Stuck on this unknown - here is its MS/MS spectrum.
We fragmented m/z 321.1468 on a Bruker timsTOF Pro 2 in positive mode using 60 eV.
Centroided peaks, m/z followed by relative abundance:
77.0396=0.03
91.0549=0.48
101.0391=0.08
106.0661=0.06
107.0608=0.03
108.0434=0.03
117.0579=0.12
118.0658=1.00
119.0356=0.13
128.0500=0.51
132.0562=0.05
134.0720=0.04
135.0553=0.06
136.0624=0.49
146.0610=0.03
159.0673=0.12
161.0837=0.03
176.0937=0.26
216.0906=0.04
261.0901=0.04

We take [M+H]+, so the intact neutral weighs 321.1468 - 1.0073 = 320.1395 Da.
With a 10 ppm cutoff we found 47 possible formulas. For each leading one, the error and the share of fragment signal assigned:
C14H17FN6O2 -0.6 ppm, 99%
C17H16N6O +3.0 ppm, 99%
C12H16F4N6 +7.1 ppm, 81%
C14H20N6OS -7.5 ppm, 98%
Coverage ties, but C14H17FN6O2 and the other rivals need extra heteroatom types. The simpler C17H16N6O is right (+3.0 ppm; RDBE 13).
Peak-by-peak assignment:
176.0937 C8H10N5+, loss of C9H7NO
159.0673 C8H7N4+, loss of C9H10N2O
136.0624 C5H6N5+, loss of C12H11NO; protonated adenine
128.0500 C9H6N+, loss of C8H11N5O
119.0356 C5H3N4+, loss of C12H14N2O
118.0658 C8H8N+, loss of C9H9N5O
117.0579 C8H7N+, loss of C9H10N5O
101.0391 C8H5+, loss of C9H12N6O
91.0549 C7H7+, loss of C10H10N6O; benzyl/tropylium
In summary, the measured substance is O=C1Nc2ccccc2CC1Nc1ncnc2c1ncn2C1CC1, of composition C17H16N6O.
